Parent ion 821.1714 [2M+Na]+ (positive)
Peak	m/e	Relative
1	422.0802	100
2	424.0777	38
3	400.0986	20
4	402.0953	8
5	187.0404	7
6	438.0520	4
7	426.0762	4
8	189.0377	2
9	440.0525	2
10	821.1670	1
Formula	C18H22ClNO5S
Precursor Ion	C36H44Cl2N2NaO10S2+
Instrument	Bruker timsTOF Pro 2
Collision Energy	20 eV
Ccs	279.2
